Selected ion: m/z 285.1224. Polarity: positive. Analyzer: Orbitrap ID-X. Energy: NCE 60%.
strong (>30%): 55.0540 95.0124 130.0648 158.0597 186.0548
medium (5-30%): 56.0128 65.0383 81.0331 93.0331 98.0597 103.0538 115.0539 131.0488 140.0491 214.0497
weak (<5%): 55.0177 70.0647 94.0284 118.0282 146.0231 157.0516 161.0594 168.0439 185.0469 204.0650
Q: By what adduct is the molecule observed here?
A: [M+H]+
Q: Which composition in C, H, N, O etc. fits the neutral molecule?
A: C16H16N2O3
Q: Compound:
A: N-[3-(1-pyrrolidinylcarbonyl)phenyl]-2-furamide
Q: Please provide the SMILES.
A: O=C(Nc1cccc(C(=O)N2CCCC2)c1)c1ccco1
